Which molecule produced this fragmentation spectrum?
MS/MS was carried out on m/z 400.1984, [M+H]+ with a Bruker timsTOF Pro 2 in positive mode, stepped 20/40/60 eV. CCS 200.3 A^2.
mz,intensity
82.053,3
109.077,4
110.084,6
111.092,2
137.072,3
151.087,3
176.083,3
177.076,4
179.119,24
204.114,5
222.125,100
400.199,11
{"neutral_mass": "399.1907", "precursor_ion": "C20H26N5O4+", "fragments": "222.125 C11H16N3O2+; 204.114 C11H14N3O+; 179.119 C10H15N2O+; 110.084 C6H10N2+; 109.077 C6H9N2+", "formula": "C20H25N5O4", "rdbe": "11", "groups": "methoxy; aniline nitrogen; benzene ring; imidazole", "smiles": "CCn1ccnc1C1OCCCC1Nc1nc(-c2ccc(OC)c(OC)c2)no1", "name": "3-(3,4-dimethoxyphenyl)-N-[(2S,3S)-2-(1-ethyl-1H-imidazol-2-yl)oxan-3-yl]-1,2,4-oxadiazol-5-amine"}
